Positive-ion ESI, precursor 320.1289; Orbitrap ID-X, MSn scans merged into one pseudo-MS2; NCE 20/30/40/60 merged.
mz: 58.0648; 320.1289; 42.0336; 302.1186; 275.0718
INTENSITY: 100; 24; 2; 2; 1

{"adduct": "[M+H]+", "formula": "C15H20F3NOS", "diagnostic_ions": "58.0648 = dimethyliminium", "rdbe": "5", "smiles": "FC(F)(F)c1ccc(C2(O)CCSCC2CN(C)C)cc1"}
